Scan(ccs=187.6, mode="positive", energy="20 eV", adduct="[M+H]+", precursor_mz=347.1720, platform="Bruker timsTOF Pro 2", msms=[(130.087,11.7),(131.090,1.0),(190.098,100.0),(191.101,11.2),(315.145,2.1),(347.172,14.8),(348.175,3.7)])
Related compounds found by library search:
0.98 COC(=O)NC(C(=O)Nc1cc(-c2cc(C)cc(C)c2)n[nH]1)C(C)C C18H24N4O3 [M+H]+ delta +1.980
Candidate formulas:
C10H19F5N8 (-1.6 ppm), C17H22N4O4 (+1.8 ppm), C9H27ClN8O2S (-5.5 ppm), C10H27N4O7P (+8.6 ppm); 53 CHNOPSFCl formulas within 10 ppm
Give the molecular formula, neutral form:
C17H22N4O4
Fragment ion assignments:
190.098 C10H12N3O+, 130.087 C6H12NO2+
Functional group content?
amide; methoxy; carbamate; benzene ring; pyrazole
What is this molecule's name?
methyl N-(1-{[3-(2-methoxyphenyl)-1H-pyrazol-5-yl]carbamoyl}-2-methylpropyl)carbamate
Structure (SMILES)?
COC(=O)NC(C(=O)Nc1cc(-c2ccccc2OC)n[nH]1)C(C)C
